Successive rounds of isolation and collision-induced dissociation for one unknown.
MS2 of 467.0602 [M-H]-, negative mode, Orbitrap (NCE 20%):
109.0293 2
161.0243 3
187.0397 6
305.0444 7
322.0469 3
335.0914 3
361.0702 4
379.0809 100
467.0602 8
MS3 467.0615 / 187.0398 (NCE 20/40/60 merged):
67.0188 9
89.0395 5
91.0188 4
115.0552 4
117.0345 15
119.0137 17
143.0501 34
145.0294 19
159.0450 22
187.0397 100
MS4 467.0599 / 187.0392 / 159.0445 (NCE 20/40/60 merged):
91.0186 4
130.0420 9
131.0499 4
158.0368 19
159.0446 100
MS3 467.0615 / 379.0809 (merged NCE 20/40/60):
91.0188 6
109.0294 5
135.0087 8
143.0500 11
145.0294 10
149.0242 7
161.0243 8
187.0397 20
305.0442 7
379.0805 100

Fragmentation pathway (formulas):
C23H15O11-, minus C12H8O8 gives C11H7O3-, minus CO gives C10H7O2-
C23H15O11-, minus C2O4 gives C21H15O7-
{"formula": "C23H16O11", "class": "1-benzopyrans", "smiles": "O=C(O)c1cc(=O)c2c(OCC(O)COc3cccc4oc(C(=O)O)cc(=O)c34)cccc2o1", "name": "cromolyn"}
